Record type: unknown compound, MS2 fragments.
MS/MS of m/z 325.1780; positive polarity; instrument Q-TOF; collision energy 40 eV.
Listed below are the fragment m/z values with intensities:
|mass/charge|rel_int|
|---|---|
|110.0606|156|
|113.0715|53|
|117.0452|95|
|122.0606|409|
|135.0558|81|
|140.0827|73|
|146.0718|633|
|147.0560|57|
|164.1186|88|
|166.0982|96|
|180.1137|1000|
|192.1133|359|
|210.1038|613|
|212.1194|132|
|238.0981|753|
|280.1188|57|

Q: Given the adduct [M+H]+, what is the neutral mass? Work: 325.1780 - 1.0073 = 324.1707 Da.
35 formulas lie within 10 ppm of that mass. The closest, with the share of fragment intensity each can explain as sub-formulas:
C17H20N6O +2.7 ppm, 100%
C21H24O3 -5.6 ppm, 80%
C12H20F4N6 +6.7 ppm, 83%
C17H20N6O is favoured by the fragmentation data (+2.7 ppm; RDBE 11).
Observed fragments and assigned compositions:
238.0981 C14H12N3O+, loss of C3H9N3
192.1133 C10H14N3O+, loss of C7H7N3
180.1137 C9H14N3O+, loss of C8H7N3
166.0982 C8H12N3O+, loss of C9H9N3
146.0718 C8H8N3+, loss of C9H13N3O
Likely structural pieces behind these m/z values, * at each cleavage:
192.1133 *CCC(C*)c1cc(O)nc(N(C)C)n1
The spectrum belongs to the C17H20N6O compound Cc1nc(N2CCC(c3cc(O)nc(N(C)C)n3)C2)ccc1C#N.
